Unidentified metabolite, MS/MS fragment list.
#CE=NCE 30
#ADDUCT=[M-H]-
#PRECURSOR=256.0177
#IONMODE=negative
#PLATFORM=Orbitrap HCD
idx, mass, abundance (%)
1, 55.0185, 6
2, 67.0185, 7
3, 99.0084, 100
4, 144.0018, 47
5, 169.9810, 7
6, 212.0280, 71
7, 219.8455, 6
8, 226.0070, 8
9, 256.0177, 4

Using [M-H]-, the arithmetic 256.0177 + 1.0073 gives 257.0250 Da for M.
5 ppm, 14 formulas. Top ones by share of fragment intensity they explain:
C9H5F2N3O4 +0.6 ppm, 95%
C10H9FNO4P -1.3 ppm, 98%
C11H9ClFNO3 -2.0 ppm, 98%
In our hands C11H9ClFNO3 and C10H9FNO4P covered the product ions equally; we went with C11H9ClFNO3 (-2.0 ppm, RDBE 7).
Breaking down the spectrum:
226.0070 C10H6ClFNO2-, loss of formaldehyde (CH2O)
212.0280 C10H8ClFNO-, loss of carbon dioxide (CO2)
169.9810 C7H2ClFNO-, loss of C4H6O2
144.0018 C6H4ClFN-, loss of C5H4O3
99.0084 C4H3O3-, loss of C7H5ClFN
67.0185 C4H3O-, loss of C7H5ClFNO2
55.0185 C3H3O-, loss of C8H5ClFNO2
Hit: 1-(4-chloro-3-fluorophenyl)-5-oxopyrrolidine-3-carboxylic acid, C11H9ClFNO3, O=C(O)C1CC(=O)N(c2ccc(Cl)c(F)c2)C1
